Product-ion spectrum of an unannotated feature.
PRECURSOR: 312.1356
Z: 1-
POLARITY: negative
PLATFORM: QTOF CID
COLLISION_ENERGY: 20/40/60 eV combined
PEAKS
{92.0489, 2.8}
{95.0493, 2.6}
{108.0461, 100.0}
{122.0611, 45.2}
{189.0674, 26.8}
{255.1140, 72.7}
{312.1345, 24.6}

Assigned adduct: [M-H]-. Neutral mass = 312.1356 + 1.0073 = 313.1429 Da.
Candidates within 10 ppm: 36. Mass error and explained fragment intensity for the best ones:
C17H19N3O3 +0.8 ppm, 100%
C14H20FN3O4 -2.9 ppm, 100%
C15H24NO4P -4.5 ppm, 100%
C16H24ClNO3 -5.1 ppm, 100%
Equal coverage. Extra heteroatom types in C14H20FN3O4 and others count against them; C17H19N3O3 stands (+0.8 ppm, RDBE 10).
MS2 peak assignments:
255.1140 C15H15N2O2-, loss of C2H3NO
189.0674 C10H9N2O2-, loss of C7H9NO
122.0611 C7H8NO-, loss of C10H10N2O2
108.0461 C6H6NO-, loss of C11H12N2O2
The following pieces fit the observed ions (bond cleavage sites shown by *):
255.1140 *C(NC(=O)Cn1ccc(C)cc1=O)c1ccccc1
189.0674 *C(=O)NC(C(=O)NC)c1ccccc1
122.0611 *Cn1ccc(C)cc1=O
108.0461 *n1ccc(C)cc1=O
Verdict: N-methyl-2-[2-(4-methyl-2-oxo-1,2-dihydropyridin-1-yl)acetamido]-2-phenylacetamide, formula C17H19N3O3, SMILES CNC(=O)C(NC(=O)Cn1ccc(C)cc1=O)c1ccccc1.
